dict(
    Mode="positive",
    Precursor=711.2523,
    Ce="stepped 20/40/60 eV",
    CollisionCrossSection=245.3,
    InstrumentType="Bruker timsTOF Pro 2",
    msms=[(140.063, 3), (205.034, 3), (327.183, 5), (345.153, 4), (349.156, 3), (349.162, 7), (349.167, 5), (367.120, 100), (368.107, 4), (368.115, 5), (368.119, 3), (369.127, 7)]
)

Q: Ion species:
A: [2M+Na]+
Q: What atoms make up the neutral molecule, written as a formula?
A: C17H20N4O2S
Q: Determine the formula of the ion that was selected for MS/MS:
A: C34H40N8NaO4S2+
Q: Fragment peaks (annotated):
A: 367.120 C17H20N4NaO2S+
